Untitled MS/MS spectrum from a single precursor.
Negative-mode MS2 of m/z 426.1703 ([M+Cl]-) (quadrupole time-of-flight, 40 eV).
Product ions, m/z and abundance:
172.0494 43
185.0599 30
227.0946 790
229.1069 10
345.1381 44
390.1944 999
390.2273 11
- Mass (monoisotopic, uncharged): 391.2008
- Precursor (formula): C22H25ClN5O2-
- What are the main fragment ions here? 390.1944 C22H24N5O2-, 227.0946 C12H11N4O-
- The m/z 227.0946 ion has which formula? C12H11N4O-
- What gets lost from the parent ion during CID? ClH (hydrogen chloride) to 390.1944
- Which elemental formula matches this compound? C22H25N5O2
- Ring/double-bond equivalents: 13
- Detected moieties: amide, tertiary amine, benzene ring, piperazine, imidazole
- In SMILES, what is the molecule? CN(C)C(C(=O)N1CCN(C(=O)c2ccc3[nH]cnc3c2)CC1)c1ccccc1
